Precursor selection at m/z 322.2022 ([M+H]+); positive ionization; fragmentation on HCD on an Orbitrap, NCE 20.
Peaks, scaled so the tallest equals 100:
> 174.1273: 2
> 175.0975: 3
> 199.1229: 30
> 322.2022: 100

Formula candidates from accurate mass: C15H28FNO5 (-0.7 ppm), C11H24F5N5 (-0.8 ppm), C19H23N5 (-1.3 ppm); 8 CHNOPSFCl formulas within 5 ppm
Molecular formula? C19H23N5
Major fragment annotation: 175.0975 C9H11N4+
What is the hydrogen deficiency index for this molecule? 11
Give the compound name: 1-(2,3-dimethylphenyl)-4-{3-methyl-3H-imidazo[4,5-b]pyridin-2-yl}piperazine
Structure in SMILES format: Cc1cccc(N2CCN(c3nc4cccnc4n3C)CC2)c1C
